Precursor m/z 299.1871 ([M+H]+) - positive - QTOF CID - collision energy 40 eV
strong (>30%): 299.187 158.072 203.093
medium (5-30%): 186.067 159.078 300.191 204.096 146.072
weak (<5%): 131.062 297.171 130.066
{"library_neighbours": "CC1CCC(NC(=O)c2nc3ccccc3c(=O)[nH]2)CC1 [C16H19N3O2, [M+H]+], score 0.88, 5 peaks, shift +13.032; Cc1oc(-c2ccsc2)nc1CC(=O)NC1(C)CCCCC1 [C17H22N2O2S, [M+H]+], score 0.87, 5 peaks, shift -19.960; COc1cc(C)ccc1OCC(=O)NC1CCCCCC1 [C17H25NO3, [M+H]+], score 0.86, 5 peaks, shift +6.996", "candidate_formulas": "C17H22N4O (+1.6 ppm), C15H27N2O2P (-4.0 ppm), C16H27ClN2O (-4.6 ppm); 18 CHNOPSFCl formulas within 10 ppm", "formula": "C17H22N4O", "fragments": "203.093 C10H11N4O+, 186.067 C10H8N3O+, 158.072 C9H8N3+", "smiles": "CC1CCC(NC(=O)Cn2nccc2-c2cccnc2)CC1", "name": "N-(4-methylcyclohexyl)-2-[5-(pyridin-3-yl)-1H-pyrazol-1-yl]acetamide"}
